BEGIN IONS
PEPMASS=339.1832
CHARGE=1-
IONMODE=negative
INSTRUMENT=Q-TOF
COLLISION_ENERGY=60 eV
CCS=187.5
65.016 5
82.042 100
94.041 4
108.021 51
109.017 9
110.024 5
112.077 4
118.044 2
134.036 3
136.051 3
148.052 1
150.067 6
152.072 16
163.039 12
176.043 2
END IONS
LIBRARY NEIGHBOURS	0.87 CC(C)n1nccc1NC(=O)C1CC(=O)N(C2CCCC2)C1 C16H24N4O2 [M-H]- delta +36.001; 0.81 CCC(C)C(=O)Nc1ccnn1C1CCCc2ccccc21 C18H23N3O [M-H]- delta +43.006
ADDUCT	[M-H]-
NEUTRAL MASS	340.1899
FORMULA	C19H24N4O2
FRAGMENTS	163.039 C7H5N3O2-, 152.072 C8H10NO2-, 150.067 C7H8N3O-, 108.021 C4H2N3O-, 82.042 C3H4N3-
RDBE	10
SMILES	CC(C)N1CC(C(=O)Nc2ccnn2CCc2ccccc2)CC1=O
